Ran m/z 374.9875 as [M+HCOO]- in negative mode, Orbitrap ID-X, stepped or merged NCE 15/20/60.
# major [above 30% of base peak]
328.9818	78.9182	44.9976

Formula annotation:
C16H11BrO3
Predicted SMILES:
Cc1oc2ccc(O)cc2c1C(=O)c1ccc(Br)cc1
